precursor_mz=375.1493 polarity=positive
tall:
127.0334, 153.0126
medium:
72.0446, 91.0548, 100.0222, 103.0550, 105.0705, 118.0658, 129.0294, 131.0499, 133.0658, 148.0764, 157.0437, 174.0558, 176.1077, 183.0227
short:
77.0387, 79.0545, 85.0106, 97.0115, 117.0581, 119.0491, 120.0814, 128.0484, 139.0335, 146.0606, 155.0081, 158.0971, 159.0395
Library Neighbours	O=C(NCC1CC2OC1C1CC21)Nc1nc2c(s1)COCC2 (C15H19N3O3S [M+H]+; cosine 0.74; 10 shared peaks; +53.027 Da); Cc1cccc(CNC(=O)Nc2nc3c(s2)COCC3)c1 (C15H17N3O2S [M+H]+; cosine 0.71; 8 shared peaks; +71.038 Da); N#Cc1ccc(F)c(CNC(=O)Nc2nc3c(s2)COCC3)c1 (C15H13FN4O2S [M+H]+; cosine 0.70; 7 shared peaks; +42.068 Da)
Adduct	[M+H]+
Neutral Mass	374.1413
Formula	C18H22N4O3S
Fragments	153.0126 C6H5N2OS+; 131.0499 C9H7O+; 127.0334 C5H7N2S+
Diagnostic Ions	91.0548 = benzyl/tropylium
Smiles	CN(C)C(=O)c1cccc(CCNC(=O)Nc2nc3c(s2)COCC3)c1
Instrument	Bruker timsTOF Pro 2
Collision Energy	60 eV
Ccs	184.4
